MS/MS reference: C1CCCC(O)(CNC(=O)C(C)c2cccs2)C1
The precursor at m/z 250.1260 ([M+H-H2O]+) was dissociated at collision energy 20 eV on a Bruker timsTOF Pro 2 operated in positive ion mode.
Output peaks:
95.0863:20[C7H11+] 111.0271:43[C6H7S+] 112.1128:63[C7H14N+] 113.0426:2[C6H9S+] 139.0221:6[C7H7OS+] 140.0536:16[C7H10NS+] 156.0485:16[C7H10NOS+] 168.0483:8[C8H10NOS+] 250.1270:100[C14H20NOS+]
Collision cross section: 156.4
